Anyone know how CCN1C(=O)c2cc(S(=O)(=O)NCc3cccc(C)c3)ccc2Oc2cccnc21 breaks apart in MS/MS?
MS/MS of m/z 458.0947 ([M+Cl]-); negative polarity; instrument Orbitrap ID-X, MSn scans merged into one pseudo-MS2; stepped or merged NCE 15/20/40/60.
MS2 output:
Intense: 63.9623 [O2S-],64.9700 [HO2S-],161.0720,239.0822 [C14H11N2O2-],422.1191 [C22H20N3O4S-]
